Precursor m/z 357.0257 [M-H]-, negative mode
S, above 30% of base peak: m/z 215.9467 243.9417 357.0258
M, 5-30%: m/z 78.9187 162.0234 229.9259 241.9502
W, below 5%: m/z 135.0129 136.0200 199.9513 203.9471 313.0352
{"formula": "C14H16BrFN2O3", "fragments": "313.0352 C13H15BrFN2O-; 243.9417 C8H4BrFNO2-; 241.9502 C8H4BrFN2O-; 229.9259 C7H2BrFNO2-; 215.9467 C7H4BrFNO-; 199.9513 C7H4BrFN-; 162.0234 C8H3FN2O-; 78.9187 Br-", "smiles": "C(C(=O)NC(C)C(C)C)n1c(=O)oc2cc(Br)c(F)cc21", "instrument": "Bruker timsTOF Pro 2", "collision_energy": "20/40/60 eV combined", "ccs": "181.8"}
